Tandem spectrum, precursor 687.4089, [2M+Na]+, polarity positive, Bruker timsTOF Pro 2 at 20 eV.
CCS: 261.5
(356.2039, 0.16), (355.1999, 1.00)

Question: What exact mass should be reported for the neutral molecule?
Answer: 332.2100
Question: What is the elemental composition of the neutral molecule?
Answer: C19H28N2O3
